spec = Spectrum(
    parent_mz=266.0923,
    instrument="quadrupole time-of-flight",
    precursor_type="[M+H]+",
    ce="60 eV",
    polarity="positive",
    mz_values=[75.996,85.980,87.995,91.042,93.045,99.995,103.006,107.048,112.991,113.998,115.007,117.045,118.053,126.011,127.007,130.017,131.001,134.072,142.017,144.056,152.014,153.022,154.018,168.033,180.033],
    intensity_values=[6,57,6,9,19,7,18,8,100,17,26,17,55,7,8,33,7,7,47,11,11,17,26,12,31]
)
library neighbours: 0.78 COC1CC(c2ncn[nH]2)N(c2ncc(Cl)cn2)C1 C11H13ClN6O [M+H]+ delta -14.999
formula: C10H12ClN7
rdbe: 8
groups: primary amine; pyrrolidine; pyrimidine; aryl chloride
smiles: n1nccn1C1CN(c2ncc(Cl)cn2)CC1N
